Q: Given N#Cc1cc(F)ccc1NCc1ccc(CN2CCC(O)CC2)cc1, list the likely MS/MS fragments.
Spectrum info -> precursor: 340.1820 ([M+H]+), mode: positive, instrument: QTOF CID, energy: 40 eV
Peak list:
large: 147.036 [C8H4FN2+], 239.099 [C15H12FN2+]
medium: 104.062, 212.087 [C14H11FN+], 224.076 [C14H9FN2+]
small: 93.070 [C7H9+], 222.072 [C15H9FN+], 237.082 [C15H10FN2+], 238.090 [C15H11FN2+]
